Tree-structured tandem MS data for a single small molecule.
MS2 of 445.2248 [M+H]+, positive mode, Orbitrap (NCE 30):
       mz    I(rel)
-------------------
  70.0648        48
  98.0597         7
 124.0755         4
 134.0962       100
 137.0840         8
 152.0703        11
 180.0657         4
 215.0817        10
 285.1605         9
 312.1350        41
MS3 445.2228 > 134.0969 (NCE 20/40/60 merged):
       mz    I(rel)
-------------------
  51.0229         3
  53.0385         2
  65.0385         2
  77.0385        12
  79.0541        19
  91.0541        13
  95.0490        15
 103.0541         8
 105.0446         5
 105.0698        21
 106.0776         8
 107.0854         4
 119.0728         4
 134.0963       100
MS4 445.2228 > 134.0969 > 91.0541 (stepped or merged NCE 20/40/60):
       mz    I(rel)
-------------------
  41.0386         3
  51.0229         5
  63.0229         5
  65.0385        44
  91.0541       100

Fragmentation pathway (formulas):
C26H29N4O3+ -(C17H17N3O3)-> C9H12N+ -(C2H5N)-> C7H7+
Q: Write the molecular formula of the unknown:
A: C26H28N4O3
Q: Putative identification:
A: 1-(3,4-DIMETHYLPHENYL)-4-{2-[3-(4-METHYLPHENYL)-1,2,4-OXADIAZOL-5-YL]PYRROLIDINE-1-CARBONYL}PYRROLIDIN-2-ONE
Q: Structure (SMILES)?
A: Cc1ccc(-c2noc(C3CCCN3C(=O)C3CC(=O)N(c4ccc(C)c(C)c4)C3)n2)cc1
